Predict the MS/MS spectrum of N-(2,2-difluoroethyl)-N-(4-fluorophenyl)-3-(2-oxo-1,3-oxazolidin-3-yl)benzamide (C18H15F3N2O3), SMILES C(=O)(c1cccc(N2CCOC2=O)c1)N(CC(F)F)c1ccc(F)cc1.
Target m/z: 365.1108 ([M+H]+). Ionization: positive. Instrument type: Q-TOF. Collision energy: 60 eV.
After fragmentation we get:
77.0393 20
79.0551 30
90.0350 5 C3H5FNO+
91.0546 100
95.0299 5
105.0339 12 C7H5O+
106.0657 59
107.0124 6
109.0326 8 C6H4FN+
116.0501 13
117.0577 61 C8H7N+
118.0653 20 C8H8N+
124.0554 16 C7H7FN+
127.0357 21
134.0410 7
134.0604 32 C8H8NO+
137.0275 10 C7H4FNO+
154.0467 8 C8H6F2N+
162.0555 42 C9H8NO2+
190.0520 39
